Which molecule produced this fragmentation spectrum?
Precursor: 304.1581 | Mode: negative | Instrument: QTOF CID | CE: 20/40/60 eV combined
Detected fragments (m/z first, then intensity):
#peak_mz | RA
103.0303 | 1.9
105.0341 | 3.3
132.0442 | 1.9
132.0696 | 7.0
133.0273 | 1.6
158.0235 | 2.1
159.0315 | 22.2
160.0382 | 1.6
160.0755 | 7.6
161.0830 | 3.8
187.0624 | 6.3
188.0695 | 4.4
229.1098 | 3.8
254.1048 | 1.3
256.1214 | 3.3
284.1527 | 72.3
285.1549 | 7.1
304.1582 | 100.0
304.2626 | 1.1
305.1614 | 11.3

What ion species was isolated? [M-H]-
Candidate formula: C15H20FN5O
Structure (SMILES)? CCn1cc(-c2n[nH]cc2C(=O)N2CCCCC(F)C2)cn1
